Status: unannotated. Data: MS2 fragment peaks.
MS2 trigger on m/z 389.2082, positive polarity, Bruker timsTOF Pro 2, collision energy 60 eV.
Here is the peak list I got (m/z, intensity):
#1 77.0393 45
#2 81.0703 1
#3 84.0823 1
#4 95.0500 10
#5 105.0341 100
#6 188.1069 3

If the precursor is [M+H]+, then M = 389.2082 - 1.0073 = 388.2009 Da.
Elemental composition C21H28N2O5 (+2.8 ppm, RDBE 9), picked from 78 formulas within 10 ppm.
Candidate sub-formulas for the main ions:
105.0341 C7H5O+, loss of C14H24N2O4; benzoyl
95.0500 C6H7O+, loss of C15H22N2O4
77.0393 C6H5+, loss of C15H24N2O5; phenyl
Structural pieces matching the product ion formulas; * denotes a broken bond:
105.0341 *C(=O)c1ccccc1
95.0500 *C(*)C1CCOCC1
77.0393 *c1ccccc1
Conclusion: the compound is O=C(NCC(C(=O)O)C1CCOCC1)C1CCCN(C(=O)c2ccccc2)C1, formula C21H28N2O5.
